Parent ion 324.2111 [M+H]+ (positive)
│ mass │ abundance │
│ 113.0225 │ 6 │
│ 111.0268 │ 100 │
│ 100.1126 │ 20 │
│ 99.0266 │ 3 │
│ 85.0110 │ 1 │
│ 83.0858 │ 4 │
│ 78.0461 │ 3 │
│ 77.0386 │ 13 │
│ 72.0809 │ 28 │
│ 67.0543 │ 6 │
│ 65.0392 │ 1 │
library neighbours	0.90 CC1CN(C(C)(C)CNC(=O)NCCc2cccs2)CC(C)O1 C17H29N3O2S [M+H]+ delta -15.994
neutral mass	323.2031
formula	C17H29N3OS
smiles	CC1CCCN(C(C)(C)CNC(=O)NCCc2cccs2)C1
instrument	Bruker timsTOF Pro 2
collision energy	60 eV
ccs	177.1
